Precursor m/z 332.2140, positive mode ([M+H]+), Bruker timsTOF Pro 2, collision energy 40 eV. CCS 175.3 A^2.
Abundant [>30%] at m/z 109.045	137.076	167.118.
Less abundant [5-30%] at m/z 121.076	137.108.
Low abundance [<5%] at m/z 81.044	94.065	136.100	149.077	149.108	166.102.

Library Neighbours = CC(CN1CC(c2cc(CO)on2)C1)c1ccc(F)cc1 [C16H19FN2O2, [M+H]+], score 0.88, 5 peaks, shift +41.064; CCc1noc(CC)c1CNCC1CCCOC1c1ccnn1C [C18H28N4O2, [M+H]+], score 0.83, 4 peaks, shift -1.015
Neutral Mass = 331.2060
Formula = C19H26FN3O
Rdbe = 8
Smiles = CCn1nccc1C1OCCC1CNC(C)Cc1ccc(F)cc1
